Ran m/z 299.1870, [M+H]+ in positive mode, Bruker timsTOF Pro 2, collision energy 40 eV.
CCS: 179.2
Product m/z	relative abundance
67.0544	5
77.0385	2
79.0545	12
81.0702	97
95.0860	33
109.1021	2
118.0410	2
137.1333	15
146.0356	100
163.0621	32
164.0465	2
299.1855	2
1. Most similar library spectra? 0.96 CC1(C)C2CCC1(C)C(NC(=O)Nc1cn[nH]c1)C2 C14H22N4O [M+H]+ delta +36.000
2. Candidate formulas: C17H22N4O (+1.2 ppm), C12H22F4N4 (+5.6 ppm), C12H28FN2O3P (-8.2 ppm); 17 CHNOPSFCl formulas within 10 ppm
3. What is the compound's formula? C17H22N4O
4. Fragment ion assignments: 163.0621 C7H7N4O+, 146.0356 C7H4N3O+, 137.1333 C10H17+, 95.0860 C7H11+, 81.0702 C6H9+
5. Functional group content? amide; imidazole; pyrimidine
6. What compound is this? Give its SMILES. CC1(C)C2CCC1(C)C(NC(=O)c1cn3cccnc3n1)C2
